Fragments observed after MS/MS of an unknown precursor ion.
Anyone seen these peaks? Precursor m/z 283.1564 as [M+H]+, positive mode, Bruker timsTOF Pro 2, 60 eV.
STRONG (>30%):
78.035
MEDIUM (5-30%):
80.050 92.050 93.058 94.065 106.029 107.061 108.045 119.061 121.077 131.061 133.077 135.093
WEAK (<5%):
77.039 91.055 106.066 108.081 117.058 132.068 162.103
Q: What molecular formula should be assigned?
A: C16H18N4O
Q: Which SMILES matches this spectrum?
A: Cc1ccncc1N1CCN(C(=O)c2cccnc2)CC1
